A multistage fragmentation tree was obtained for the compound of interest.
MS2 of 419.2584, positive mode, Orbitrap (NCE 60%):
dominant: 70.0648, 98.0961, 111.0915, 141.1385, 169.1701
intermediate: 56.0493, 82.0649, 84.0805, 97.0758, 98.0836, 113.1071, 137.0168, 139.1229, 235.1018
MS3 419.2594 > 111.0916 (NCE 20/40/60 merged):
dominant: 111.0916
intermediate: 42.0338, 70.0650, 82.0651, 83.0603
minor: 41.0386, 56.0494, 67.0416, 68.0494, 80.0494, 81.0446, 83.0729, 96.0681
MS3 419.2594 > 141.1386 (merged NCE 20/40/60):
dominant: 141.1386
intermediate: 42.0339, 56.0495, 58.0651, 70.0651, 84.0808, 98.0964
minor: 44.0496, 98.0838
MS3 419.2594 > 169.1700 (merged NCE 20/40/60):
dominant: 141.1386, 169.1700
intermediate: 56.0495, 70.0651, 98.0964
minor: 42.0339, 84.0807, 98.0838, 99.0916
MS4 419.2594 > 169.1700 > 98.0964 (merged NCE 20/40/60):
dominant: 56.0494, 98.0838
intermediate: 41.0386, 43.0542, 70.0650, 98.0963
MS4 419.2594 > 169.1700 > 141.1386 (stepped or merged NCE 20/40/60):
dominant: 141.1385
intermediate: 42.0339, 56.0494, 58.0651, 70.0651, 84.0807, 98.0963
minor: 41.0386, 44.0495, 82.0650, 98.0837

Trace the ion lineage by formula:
C21H35N6OS+ -(C15H24N4OS)-> C6H11N2+
C21H35N6OS+ -(C13H18N4OS)-> C8H17N2+
C21H35N6OS+ -(C11H14N4OS)-> C10H21N2+ -(C4H9N)-> C6H12N+
C21H35N6OS+ -(C11H14N4OS)-> C10H21N2+ -(C2H4)-> C8H17N2+
1. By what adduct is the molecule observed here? [M+H]+
2. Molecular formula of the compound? C21H34N6OS
3. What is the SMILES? CC(C)N1CCN(CCCN2CCN(Cc3nc(-c4cccs4)no3)CC2)CC1
